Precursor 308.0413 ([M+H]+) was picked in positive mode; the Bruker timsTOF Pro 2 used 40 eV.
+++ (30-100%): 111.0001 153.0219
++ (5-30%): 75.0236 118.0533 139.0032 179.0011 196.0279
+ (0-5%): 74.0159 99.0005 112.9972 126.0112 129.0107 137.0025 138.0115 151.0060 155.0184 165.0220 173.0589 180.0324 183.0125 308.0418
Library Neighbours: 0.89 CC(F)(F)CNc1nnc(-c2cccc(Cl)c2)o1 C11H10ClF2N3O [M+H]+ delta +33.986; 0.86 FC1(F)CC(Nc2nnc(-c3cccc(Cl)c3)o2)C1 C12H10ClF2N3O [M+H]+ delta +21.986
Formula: C11H9ClF3N3O2
Fragments: 179.0011 C8H4ClN2O+; 153.0219 C7H6ClN2+; 151.0060 C7H4ClN2+; 75.0236 C3H4FO+
Smiles: OC(CNc1nnc(-c2cccc(Cl)c2)o1)C(F)(F)F
Name: (2R)-3-{[5-(3-chlorophenyl)-1,3,4-oxadiazol-2-yl]amino}-1,1,1-trifluoropropan-2-ol
